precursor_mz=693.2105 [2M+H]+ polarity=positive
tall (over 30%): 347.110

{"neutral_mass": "346.1021", "formula": "C14H22N2O4S2", "instrument": "Bruker timsTOF Pro 2", "collision_energy": "20 eV", "ccs": "259.9"}
